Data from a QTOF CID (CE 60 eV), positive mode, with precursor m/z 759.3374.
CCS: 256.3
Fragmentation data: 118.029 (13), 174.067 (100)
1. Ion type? [2M+H]+
2. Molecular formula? C20H21N5O3
3. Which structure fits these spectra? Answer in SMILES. CCn1nnc2cc(C(=O)N3CC(C(=O)N(C)C)Oc4ccccc43)ccc21
